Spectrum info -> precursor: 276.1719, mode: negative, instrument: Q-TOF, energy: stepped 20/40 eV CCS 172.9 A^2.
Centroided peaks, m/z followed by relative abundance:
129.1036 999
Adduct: [M-H]-
Formula: C15H23N3O2
Fragments: 129.1036 C6H13N2O-
Smiles: C(=O)(NCC(=O)NCC(C)C)NCc1ccc(C)cc1
